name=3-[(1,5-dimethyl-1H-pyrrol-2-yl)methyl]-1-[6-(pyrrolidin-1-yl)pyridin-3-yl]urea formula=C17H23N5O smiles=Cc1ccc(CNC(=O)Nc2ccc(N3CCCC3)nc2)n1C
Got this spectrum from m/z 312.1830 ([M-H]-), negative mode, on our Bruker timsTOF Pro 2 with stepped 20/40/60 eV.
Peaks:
peaks:
- [163.1129, 5]
- [162.1045, 100]
- [133.0645, 25]
- [107.0489, 16]
Ion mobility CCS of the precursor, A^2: 189.9
